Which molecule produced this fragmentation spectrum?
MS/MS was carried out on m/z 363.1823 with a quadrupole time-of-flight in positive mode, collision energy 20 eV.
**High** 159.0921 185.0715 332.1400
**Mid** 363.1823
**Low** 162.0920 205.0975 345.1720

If [M+H]+ is correct, the neutral compound is 363.1823 - 1.0073 = 362.1750 Da.
My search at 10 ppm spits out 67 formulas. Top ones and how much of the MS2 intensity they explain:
C12H24FN8O2P +1.8 ppm, 100%
C21H22N4O2 +2.1 ppm, 100%
C16H23ClN8 +4.4 ppm, 98%
Rather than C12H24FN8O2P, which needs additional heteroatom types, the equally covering C21H22N4O2 is selected (+2.1 ppm, RDBE 13).
The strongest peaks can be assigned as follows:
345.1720 C21H21N4O+, loss of water (H2O)
332.1400 C20H18N3O2+, loss of methylamine (CH5N)
185.0715 C11H9N2O+, loss of C10H14N2O
159.0921 C10H11N2+, loss of C11H12N2O2
Possible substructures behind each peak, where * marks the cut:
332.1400 *C(=O)c1cccc(CCNC(=O)c2cn(C)nc2-c2ccccc2)c1
185.0715 *C(=O)c1cn(C)nc1-c1ccccc1
159.0921 *c1cn(C)nc1-c1ccccc1
Correct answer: CNC(=O)c1cccc(CCNC(=O)c2cn(C)nc2-c2ccccc2)c1 with formula C21H22N4O2
